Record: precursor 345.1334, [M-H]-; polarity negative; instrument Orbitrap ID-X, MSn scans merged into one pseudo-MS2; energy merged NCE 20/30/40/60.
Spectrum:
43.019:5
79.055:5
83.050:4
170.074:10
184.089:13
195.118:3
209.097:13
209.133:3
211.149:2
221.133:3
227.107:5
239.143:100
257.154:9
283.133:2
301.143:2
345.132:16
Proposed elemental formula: C19H22O6. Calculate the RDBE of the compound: 9. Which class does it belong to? Lipids and lipid-like molecules > Prenol lipids > Diterpenoids. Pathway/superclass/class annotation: Terpenoids > Diterpenoids > Gibberellins. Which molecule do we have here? Gibberellin A30. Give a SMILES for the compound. C1C2C(=C)CC13C(C(=O)O)C1C4(C=CC(O)C1(C)C(=O)O4)C3CC2O. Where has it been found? Prunus persica, Prunus cerasus, Ipomoea alba.
